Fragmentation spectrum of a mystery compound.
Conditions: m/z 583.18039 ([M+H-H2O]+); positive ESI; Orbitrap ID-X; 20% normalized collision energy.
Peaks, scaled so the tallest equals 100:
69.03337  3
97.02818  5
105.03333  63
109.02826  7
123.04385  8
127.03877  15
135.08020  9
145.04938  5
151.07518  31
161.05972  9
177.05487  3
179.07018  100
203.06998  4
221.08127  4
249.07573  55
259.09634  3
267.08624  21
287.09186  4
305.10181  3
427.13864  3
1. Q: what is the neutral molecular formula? C30H32O13
2. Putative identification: Benzoyloxypaeoniflorin
3. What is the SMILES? CC12CC3(O)OC(O1)C1(COC(=O)c4ccc(O)cc4)C3CC21OC1OC(COC(=O)c2ccccc2)C(O)C(O)C1O
